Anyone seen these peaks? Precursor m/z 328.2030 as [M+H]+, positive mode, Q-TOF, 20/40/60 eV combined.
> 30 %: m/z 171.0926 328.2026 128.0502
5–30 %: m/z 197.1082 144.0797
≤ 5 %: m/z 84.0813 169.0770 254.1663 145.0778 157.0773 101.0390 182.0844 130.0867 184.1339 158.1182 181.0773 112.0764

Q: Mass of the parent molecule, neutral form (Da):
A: 327.1947
Q: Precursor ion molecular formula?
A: C19H26N3O2+
Q: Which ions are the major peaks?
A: 197.1082 C13H13N2+; 171.0926 C11H11N2+; 169.0770 C11H9N2+; 128.0502 C9H6N+; 84.0813 C5H10N+
Q: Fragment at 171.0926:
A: C11H11N2+
Q: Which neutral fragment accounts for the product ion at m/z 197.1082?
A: C6H13NO2
Q: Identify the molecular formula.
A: C19H25N3O2
Q: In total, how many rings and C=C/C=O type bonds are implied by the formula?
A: 9
Q: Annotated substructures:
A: ester, tertiary amine, aniline nitrogen, benzene ring, pyridine, piperazine
Q: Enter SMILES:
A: CCOC(=O)C(CC)N1CCN(c2ccc3ccccc3n2)CC1
